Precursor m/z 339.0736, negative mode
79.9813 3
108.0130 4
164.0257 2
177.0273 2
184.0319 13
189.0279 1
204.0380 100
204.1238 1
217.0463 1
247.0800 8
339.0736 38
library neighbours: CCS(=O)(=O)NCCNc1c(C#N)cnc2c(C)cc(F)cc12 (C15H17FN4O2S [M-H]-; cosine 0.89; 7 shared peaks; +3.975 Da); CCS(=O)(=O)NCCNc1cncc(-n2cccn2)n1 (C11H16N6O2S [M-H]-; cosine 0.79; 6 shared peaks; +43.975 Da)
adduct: [M-H]-
neutral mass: 340.0806
candidate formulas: C14H14F2N4O2S (+1.0 ppm), C11H15F3N4O3S (-2.4 ppm), C11H12F4N4O4 (+4.1 ppm), C11H20F4O3S2 (+5.5 ppm); 101 CHNOPSFCl formulas within 10 ppm
formula: C14H14F2N4O2S
name: N-{2-[(3-cyano-6,8-difluoroquinolin-4-yl)amino]ethyl}ethane-1-sulfonamide
smiles: CCS(=O)(=O)NCCNc1c(C#N)cnc2c(F)cc(F)cc12
instrument: Bruker timsTOF Pro 2
collision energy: 20/40/60 eV combined
ccs: 170.7
